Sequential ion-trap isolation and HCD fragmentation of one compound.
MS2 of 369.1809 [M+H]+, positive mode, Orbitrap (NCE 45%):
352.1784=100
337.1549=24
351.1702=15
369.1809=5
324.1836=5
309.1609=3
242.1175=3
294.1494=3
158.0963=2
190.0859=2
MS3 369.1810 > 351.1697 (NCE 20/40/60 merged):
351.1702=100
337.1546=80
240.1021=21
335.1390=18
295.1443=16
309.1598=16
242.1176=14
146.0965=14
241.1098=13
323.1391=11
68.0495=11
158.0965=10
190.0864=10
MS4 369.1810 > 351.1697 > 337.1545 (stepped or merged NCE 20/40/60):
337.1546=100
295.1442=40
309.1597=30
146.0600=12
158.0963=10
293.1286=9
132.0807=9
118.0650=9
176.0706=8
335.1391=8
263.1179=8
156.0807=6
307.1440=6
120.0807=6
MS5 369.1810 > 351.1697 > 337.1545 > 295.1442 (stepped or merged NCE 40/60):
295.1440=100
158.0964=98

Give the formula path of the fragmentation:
C21H25N2O4+ -(H2O)-> C21H23N2O3+ -(CH2)-> C20H21N2O3+ -(C2H2O)-> C18H19N2O2+
Q: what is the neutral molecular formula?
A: C21H24N2O4
Q: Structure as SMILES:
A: COc1cc2c(cc1OC)N1C(=O)CC34C=CC[N+]5([O-])CCC2C(CC3)C145
